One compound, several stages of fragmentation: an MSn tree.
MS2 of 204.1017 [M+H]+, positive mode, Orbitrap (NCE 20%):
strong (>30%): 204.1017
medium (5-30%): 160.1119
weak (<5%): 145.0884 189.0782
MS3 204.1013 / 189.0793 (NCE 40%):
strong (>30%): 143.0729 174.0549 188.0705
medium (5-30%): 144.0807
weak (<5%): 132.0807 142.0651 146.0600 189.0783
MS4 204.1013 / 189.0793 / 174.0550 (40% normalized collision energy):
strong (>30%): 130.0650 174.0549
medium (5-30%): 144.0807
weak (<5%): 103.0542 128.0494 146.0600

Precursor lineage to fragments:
C12H14NO2+, minus CH3 gives C11H11NO2+, minus CH3 gives C10H8NO2+
formula: C12H13NO2
smiles: CC1=Nc2cccc(C(=O)O)c2C1(C)C
